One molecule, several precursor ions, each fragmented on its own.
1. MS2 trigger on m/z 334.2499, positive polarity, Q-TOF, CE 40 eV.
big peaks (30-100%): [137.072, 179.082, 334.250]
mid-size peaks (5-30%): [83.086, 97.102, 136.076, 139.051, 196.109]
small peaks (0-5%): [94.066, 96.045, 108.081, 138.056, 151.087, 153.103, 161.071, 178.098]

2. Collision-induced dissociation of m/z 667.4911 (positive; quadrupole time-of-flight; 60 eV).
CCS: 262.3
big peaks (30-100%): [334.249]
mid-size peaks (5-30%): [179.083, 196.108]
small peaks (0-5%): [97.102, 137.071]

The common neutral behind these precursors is 333.2426 from 334.2499 as [M+H]+; 333.2419 from 667.4911 as [2M+H]+.
Formula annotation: C19H31N3O2. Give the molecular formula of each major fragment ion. from the [2M+H]+ precursor, 334.249 C19H32N3O2+, 196.108 C9H14N3O2+, 179.083 C9H11N2O2+. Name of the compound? N-(3-cyclohexylbutan-2-yl)-3-(4,6-dimethyl-2-oxo-1,2-dihydropyrimidin-5-yl)propanamide. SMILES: Cc1nc(=O)[nH]c(C)c1CCC(=O)NC(C)C(C)C1CCCCC1.
